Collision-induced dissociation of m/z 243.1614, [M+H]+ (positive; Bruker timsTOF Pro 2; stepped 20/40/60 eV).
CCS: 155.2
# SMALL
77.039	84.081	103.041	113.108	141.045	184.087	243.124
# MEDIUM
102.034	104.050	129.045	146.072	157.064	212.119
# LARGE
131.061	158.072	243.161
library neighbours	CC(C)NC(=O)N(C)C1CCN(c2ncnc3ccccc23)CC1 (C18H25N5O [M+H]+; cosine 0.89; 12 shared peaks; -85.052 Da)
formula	C14H18N4
fragments	212.119 C13H14N3+, 158.072 C9H8N3+, 131.061 C8H7N2+
smiles	CNC1CCN(c2ncnc3ccccc23)CC1
